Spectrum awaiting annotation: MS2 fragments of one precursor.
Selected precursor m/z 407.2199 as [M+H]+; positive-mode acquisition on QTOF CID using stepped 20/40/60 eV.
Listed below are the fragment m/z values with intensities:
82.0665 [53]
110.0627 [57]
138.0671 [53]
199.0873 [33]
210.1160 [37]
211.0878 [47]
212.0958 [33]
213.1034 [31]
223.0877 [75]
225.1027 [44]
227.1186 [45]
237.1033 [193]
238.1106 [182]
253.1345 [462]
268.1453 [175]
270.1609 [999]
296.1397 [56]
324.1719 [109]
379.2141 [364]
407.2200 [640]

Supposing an [M+H]+ ion, M works out to 407.2199 - 1.0073 = 406.2126 Da.
Of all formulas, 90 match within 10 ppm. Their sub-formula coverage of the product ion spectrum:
C13H28FN10O2P +1.9 ppm, 95%
C22H26N6O2 +2.2 ppm, 96%
C14H30N8O4S +3.8 ppm, 89%
Rather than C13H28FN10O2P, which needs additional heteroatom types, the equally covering C22H26N6O2 is selected (+2.2 ppm, RDBE 13).
Fragments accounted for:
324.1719 C19H22N3O2+, loss of C3H5N3
296.1397 C17H18N3O2+, loss of C5H9N3
270.1609 C16H20N3O+, loss of C6H7N3O
268.1453 C16H18N3O+, loss of C6H9N3O
253.1345 C16H17N2O+, loss of C6H10N4O
237.1033 C15H13N2O+, loss of C7H14N4O
223.0877 C14H11N2O+, loss of C8H16N4O
Annotation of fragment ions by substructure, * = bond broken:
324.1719 *CCC(=O)N1CCC(c2nccc(-c3ccccc3OC)n2)CC1
296.1397 *C(=O)N1CCC(c2nccc(-c3ccccc3OC)n2)CC1
270.1609 *N1CCC(c2nccc(-c3ccccc3OC)n2)CC1
268.1453 *N1CCC(c2nccc(-c3ccccc3OC)n2)CC1
These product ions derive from COc1ccccc1-c1ccnc(C2CCN(C(=O)CCCc3c[nH]nn3)CC2)n1, molecular formula C22H26N6O2.
